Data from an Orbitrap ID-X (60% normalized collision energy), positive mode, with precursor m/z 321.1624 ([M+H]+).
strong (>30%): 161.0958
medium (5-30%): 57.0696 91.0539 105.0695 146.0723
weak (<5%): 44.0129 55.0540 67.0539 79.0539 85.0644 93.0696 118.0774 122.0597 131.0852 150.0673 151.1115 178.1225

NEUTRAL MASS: 320.1558
PRECURSOR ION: C17H25N2O2S+
FRAGMENTS: 161.0958 C11H13O+; 146.0723 C10H10O+; 57.0696 C4H9+
DIAGNOSTIC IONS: 57.0696 = butyl cation
FORMULA: C17H24N2O2S
RDBE: 7
GROUPS: amide; benzene ring
SMILES: CC(C)(C)c1ccc(C(=O)NC(=S)NCC2CCCO2)cc1
NAME: 4-tert-butyl-N-{[(tetrahydro-2-furanylmethyl)amino]carbonothioyl}benzamide
